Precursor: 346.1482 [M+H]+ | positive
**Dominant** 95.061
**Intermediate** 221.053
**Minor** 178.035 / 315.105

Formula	C17H17F2N5O
Precursor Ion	C17H18F2N5O+
Fragments	315.105 C16H13F2N4O+; 221.053 C11H7F2N2O+
Smiles	N(C)(Cc1nccn1C)C(=O)c1cc(C)n(-c2ccc(F)cc2F)n1
Name	1-(2,4-difluorophenyl)-N,5-dimethyl-N-[(1-methyl-1H-imidazol-2-yl)methyl]-1H-pyrazole-3-carboxamide
Instrument	Bruker timsTOF Pro 2
Collision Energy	40 eV
Ccs	181.8
